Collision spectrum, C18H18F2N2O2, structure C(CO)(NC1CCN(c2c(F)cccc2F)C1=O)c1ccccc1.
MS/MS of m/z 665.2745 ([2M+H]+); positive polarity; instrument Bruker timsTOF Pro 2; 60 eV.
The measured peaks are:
77.038 10 C6H5+
79.055 4
102.037 5
103.055 16
121.065 48 C8H9O+
121.069 8
142.047 100 C7H6F2N+
147.082 4
164.107 4 C10H14NO+
186.091 2 C12H12NO+
CCS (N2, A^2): 244.8
